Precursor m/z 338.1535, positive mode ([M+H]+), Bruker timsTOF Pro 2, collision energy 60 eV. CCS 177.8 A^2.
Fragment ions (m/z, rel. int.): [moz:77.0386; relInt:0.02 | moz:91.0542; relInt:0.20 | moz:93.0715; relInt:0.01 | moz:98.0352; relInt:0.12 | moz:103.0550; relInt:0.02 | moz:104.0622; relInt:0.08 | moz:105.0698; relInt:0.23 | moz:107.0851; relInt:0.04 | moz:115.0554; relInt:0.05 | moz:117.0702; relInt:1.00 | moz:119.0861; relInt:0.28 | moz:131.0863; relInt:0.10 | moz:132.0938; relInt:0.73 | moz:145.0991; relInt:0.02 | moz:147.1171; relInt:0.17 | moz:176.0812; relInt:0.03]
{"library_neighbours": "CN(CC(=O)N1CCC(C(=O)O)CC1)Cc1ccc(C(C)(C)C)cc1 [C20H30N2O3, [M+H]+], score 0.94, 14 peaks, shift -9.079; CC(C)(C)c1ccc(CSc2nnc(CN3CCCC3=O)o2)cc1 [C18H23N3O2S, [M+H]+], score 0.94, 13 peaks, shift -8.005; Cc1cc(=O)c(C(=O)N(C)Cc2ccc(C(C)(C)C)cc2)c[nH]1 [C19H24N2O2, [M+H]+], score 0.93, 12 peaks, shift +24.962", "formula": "C16H23N3O3S", "fragments": "132.0938 C10H12+; 119.0861 C9H11+; 117.0702 C9H9+", "diagnostic_ions": "91.0542 = benzyl/tropylium; 77.0386 = phenyl", "smiles": "CCCn1c(O)nnc1S(=O)(=O)Cc1ccc(C(C)(C)C)cc1"}
